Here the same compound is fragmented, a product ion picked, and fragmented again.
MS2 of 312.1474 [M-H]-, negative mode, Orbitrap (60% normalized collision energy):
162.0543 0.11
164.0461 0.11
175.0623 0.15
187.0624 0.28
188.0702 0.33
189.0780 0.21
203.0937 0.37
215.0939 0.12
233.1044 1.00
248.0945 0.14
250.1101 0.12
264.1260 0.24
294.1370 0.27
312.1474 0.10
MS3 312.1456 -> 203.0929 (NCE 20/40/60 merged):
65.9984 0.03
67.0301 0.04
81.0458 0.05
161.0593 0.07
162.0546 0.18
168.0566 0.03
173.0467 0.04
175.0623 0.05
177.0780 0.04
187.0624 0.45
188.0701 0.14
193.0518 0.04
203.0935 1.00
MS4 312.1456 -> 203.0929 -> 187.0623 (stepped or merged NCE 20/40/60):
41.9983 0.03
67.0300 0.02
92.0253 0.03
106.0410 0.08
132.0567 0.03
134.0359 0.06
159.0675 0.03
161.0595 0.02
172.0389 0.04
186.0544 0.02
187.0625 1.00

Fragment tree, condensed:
C16H18N5O2- -(C6H7NO)-> C10H11N4O- -(CH4)-> C9H7N4O-
State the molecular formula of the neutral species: C16H19N5O2
Structure, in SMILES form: Cc1nc(N2CCOCC2)nc(C)c1NC(=O)c1ccncc1
